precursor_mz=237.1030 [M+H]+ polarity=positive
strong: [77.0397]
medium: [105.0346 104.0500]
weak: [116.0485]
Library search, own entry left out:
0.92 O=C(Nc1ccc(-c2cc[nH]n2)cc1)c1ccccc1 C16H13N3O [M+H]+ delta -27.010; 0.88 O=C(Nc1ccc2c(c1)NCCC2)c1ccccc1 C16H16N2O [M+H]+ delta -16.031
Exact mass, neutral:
236.0950
What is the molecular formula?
C15H12N2O
SMILES:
O=C(Nc1ccc2[nH]ccc2c1)c1ccccc1
So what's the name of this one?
N-(1H-indol-5-yl)benzamide
Instrument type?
Bruker timsTOF Pro 2
Energy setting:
60 eV
CCS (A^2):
153.9
